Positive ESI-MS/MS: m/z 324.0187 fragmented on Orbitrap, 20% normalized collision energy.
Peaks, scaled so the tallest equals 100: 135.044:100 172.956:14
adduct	[M+H]+
formula	C15H11Cl2NO3
class	Benzenoids > Benzene and substituted derivatives > Benzoic acids and derivatives
smiles	O=C(NCc1ccc2c(c1)OCO2)c1c(Cl)cccc1Cl
name	Alda-1
